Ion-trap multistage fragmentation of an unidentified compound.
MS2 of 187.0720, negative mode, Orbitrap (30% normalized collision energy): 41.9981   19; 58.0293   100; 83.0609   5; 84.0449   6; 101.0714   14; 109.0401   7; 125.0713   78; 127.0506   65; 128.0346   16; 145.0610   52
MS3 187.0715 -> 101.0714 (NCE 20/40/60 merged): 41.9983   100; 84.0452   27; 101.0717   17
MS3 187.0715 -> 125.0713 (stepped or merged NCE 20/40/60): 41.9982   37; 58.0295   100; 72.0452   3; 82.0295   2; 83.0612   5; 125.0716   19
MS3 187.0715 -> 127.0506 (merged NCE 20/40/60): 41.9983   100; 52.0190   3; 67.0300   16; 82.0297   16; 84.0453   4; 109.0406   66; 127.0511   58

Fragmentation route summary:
C7H11N2O4- -(C3H2O3)-> C4H9N2O-
C7H11N2O4- -(CH2O3)-> C6H9N2O-
C7H11N2O4- -(C2H4O2)-> C5H7N2O2-
Adduct	[M-H]-
Formula	C7H12N2O4
Class	Amino acids, peptides, and analogues
Np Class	Amino acids and Peptides / Small peptides / Dipeptides
Smiles	CC(=O)NC(CCC(N)=O)C(=O)O
Name	N-Acetyl-L-glutamine
